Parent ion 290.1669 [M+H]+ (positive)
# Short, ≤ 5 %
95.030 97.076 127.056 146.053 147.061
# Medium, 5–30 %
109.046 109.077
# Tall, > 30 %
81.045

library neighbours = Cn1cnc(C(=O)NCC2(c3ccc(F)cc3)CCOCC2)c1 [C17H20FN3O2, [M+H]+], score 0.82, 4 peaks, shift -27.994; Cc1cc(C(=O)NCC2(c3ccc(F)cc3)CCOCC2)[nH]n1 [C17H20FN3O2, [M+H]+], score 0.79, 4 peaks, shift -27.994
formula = C16H20FN3O
fragments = 146.053 C10H7F+, 109.046 C7H6F+, 81.045 C4H5N2+
diagnostic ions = 109.046 = fluorobenzyl
smiles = CCn1nccc1CN1CC(O)CC1c1ccc(F)cc1
name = 1-[(1-ethyl-1H-pyrazol-5-yl)methyl]-5-(4-fluorophenyl)pyrrolidin-3-ol
instrument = Bruker timsTOF Pro 2
collision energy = 60 eV
ccs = 164.5
